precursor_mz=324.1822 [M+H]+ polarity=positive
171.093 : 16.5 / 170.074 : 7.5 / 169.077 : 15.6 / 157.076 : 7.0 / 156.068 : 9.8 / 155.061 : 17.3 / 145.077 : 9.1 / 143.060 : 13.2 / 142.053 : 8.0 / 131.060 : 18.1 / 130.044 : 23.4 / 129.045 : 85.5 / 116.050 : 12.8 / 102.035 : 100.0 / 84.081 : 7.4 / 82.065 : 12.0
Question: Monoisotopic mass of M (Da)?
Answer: 323.1746
Question: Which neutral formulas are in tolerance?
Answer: C18H21N5O (+1.0 ppm), C16H26N3O2P (-4.1 ppm), C17H25NO5 (+5.1 ppm); 23 CHNOPSFCl formulas within 10 ppm
Question: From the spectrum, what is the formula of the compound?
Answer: C18H21N5O
Question: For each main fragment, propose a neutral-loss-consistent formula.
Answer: 171.093 C11H11N2+, 169.077 C11H9N2+, 155.061 C10H7N2+, 143.060 C9H7N2+, 131.060 C8H7N2+, 129.045 C8H5N2+, 116.050 C8H6N+, 102.035 C7H4N+
Question: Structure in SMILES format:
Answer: N#Cc1ccc(N2CCCN(Cc3noc(C4CC4)n3)CC2)cc1
Question: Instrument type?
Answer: Bruker timsTOF Pro 2
Question: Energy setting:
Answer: 60 eV
Question: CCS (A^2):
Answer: 181.3
